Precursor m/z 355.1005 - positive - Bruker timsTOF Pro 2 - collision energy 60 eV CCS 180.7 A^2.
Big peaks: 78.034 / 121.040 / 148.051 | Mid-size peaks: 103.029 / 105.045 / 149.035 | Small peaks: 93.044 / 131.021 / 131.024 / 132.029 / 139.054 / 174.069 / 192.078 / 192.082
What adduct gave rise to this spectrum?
[M+H]+
Formula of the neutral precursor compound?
C15H13F3N4O3
Annotated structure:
O(CCNC(=O)c1ccc(C(N)=O)cn1)c1ccc(C(F)(F)F)cn1
Q: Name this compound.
N2-(2-{[5-(trifluoromethyl)pyridin-2-yl]oxy}ethyl)pyridine-2,5-dicarboxamide
